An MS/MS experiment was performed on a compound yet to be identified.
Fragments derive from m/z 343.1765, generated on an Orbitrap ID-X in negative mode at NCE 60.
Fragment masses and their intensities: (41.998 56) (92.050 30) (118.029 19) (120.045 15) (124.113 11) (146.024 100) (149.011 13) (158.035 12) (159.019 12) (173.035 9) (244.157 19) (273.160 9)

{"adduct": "[M-H]-", "fragments": "146.024 C8H4NO2-, 92.050 C6H6N-, 41.998 CNO-", "formula": "C18H24N4O3", "rdbe": "9", "smiles": "CC1CCN(C(=O)Nc2ccc(C3=NNC(=O)CO3)cc2)CC1(C)C"}
